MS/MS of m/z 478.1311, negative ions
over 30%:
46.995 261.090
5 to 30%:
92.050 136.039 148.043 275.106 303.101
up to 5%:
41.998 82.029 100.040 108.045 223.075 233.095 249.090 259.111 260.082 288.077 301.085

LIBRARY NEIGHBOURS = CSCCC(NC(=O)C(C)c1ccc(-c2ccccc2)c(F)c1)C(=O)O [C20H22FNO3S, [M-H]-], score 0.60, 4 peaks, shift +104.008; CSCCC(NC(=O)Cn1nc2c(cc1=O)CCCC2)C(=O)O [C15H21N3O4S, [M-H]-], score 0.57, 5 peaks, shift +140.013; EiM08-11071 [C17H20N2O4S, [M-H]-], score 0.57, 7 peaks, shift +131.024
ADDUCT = [M-H]-
FORMULA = C26H25NO6S
FRAGMENTS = 303.101 C20H15O3-; 275.106 C19H15O2-; 261.090 C18H13O2-; 148.043 C5H10NO2S-; 100.040 C4H6NO2-; 46.995 CH3S-
CLASS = Organoheterocyclic compounds > Benzofurans
SMILES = CSCCC(NC(=O)Cc1c(C)c2cc3c(-c4ccc(C)cc4)coc3cc2oc1=O)C(=O)O
NAME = EiM07-29218
INSTRUMENT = Orbitrap ID-X
COLLISION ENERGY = NCE 60%
